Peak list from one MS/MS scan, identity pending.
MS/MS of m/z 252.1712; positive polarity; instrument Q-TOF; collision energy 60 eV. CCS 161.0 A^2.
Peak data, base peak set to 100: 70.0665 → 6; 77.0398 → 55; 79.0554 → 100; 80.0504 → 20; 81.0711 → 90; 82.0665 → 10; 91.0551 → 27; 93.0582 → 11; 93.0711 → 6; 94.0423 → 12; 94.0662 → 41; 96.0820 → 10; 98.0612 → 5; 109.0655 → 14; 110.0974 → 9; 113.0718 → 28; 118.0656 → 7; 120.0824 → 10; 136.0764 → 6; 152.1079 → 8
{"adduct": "[M+H]+", "neutral_mass": "251.1634", "precursor_ion": "C13H22N3O2+", "fragments": "113.0718 C5H9N2O+, 94.0662 C6H8N+, 81.0711 C6H9+, 79.0554 C6H7+, 77.0398 C6H5+", "formula": "C13H21N3O2", "rdbe": "5", "groups": "amide; lactam; secondary amine; piperidine; piperazine", "smiles": "CC1C(=O)NCCN1C(=O)C1CC12CCNCC2"}
